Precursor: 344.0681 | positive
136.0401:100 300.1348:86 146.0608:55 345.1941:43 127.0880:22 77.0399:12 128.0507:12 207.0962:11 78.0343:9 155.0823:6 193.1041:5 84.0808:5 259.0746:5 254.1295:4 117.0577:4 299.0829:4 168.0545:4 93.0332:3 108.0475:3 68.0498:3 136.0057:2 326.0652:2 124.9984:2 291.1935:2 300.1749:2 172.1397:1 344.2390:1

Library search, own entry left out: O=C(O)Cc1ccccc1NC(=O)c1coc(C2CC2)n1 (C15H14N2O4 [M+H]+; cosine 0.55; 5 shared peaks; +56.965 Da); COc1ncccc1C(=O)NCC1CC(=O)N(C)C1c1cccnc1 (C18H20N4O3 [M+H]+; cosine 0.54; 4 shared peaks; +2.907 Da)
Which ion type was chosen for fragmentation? [M+H]+
Formula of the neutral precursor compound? C14H12F3N3O2S
Canonical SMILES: s1c(C(F)(F)F)nc2c(C(=O)N3CCCC3C(N)=O)cccc12
MS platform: Bruker timsTOF Pro 2
Collision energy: 20/40/60 eV combined
Collision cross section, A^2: 230.3
